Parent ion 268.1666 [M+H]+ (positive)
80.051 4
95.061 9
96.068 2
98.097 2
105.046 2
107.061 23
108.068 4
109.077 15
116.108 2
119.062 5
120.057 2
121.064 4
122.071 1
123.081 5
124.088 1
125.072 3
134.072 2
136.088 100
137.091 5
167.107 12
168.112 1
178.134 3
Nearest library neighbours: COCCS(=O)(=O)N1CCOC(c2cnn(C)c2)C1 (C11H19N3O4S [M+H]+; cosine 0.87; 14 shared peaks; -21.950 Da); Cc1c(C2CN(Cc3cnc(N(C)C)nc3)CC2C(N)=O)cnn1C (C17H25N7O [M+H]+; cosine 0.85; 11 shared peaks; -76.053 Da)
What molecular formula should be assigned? C13H21N3O3
Connectivity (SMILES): CCCC(C(=O)O)N1CCOC(c2cnn(C)c2)C1
MS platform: Bruker timsTOF Pro 2
Which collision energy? 40 eV
